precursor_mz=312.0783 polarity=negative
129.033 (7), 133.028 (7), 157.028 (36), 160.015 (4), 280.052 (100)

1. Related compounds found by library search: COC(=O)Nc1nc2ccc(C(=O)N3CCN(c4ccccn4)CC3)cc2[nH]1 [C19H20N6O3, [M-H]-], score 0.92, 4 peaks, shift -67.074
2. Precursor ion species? [M-H]-
3. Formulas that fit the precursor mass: C13H16ClF4NO (-0.2 ppm), C16H12FN3O3 (-2.2 ppm), C9H9F2N9O2 (+2.7 ppm); 29 CHNOPSFCl formulas within 5 ppm
4. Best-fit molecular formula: C16H12FN3O3
5. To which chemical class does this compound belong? Benzophenones
6. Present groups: ketone; methoxy; carbamate; benzene ring; imidazole; aryl fluoride
7. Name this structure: Flubendazole
8. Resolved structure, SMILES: c1cc(C(=O)c2ccc3nc(NC(=O)OC)[nH]c3c2)ccc1F
9. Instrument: Orbitrap ID-X
10. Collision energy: 60% (normalized)
